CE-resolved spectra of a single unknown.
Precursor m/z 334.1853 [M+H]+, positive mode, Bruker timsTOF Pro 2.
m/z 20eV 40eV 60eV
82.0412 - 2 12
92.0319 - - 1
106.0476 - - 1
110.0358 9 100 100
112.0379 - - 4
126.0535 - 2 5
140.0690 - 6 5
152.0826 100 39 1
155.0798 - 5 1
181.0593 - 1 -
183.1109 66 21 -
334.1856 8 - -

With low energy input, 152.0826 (C7H10N3O+) is the prominent product ion; with high energy input, 110.0358 (C4H4N3O+) is.
Fragment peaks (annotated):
183.1109 C7H14F3N2+; 152.0826 C7H10N3O+; 110.0358 C4H4N3O+
What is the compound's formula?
C14H22F3N5O
Annotated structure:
CC(C)n1ccc(NC(=O)N2CCCN(CC(F)(F)F)CC2)n1
What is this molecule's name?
N-[1-(propan-2-yl)-1H-pyrazol-3-yl]-4-(2,2,2-trifluoroethyl)-1,4-diazepane-1-carboxamide
